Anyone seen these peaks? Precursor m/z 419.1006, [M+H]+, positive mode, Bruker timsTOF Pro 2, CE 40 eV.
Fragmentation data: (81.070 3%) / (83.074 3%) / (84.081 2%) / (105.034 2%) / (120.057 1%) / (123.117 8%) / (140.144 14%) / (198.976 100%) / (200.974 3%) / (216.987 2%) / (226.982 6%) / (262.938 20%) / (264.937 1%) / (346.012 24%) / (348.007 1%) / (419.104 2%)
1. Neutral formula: C17H27BrN2O3S
2. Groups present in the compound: methoxy, secondary amine, sulfonamide, benzene ring, piperidine, aryl bromide
3. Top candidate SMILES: COc1cc(S(=O)(=O)NC2CC(C)(C)NC(C)(C)C2)c(C)cc1Br
